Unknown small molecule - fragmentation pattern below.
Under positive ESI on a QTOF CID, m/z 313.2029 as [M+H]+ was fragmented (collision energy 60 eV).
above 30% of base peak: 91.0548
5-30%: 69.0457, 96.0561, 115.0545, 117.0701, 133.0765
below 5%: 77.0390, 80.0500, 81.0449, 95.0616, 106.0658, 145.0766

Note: [M+H]+ assumed; M = 313.2029 - 1.0073 = 312.1956 Da.
Mass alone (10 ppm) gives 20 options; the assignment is C18H24N4O, error +2.0 ppm, RDBE 9.
Taking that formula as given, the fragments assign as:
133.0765 C8H9N2+, loss of C10H16N2O
117.0701 C9H9+, loss of C9H16N4O
115.0545 C9H7+, loss of C9H18N4O
96.0561 C4H6N3+, loss of C14H19NO
91.0548 C7H7+, loss of C11H18N4O; benzyl/tropylium
81.0449 C4H5N2+, loss of C14H20N2O
80.0500 C5H6N+, loss of C13H19N3O
77.0390 C6H5+, loss of C12H20N4O; phenyl
69.0457 C3H5N2+, loss of C15H20N2O
Which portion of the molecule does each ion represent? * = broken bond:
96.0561 *Cn1cc(N*)cn1
91.0548 *Cc1ccccc1
81.0449 *Cn1cc(*)cn1
80.0500 *NC1CCC(*)C1
The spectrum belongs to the C18H24N4O compound CNC(=O)Cn1cc(NC2CCC(Cc3ccccc3)C2)cn1.
